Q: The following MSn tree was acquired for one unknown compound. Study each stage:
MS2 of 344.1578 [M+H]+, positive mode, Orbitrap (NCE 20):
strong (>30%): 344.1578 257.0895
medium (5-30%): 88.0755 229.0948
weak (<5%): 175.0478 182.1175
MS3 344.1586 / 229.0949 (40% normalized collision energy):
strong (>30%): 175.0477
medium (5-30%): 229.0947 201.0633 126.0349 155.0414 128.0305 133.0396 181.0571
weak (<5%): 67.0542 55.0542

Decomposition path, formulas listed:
C16H21F3N3O2+, minus C5H9NO2 gives C11H12F3N2+
1. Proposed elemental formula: C16H20F3N3O2
2. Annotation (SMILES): O=C(C1CCN(c2ncccc2C(F)(F)F)CC1)N1CCOCC1
3. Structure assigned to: 4-{1-[3-(trifluoromethyl)pyridin-2-yl]piperidine-4-carbonyl}morpholine
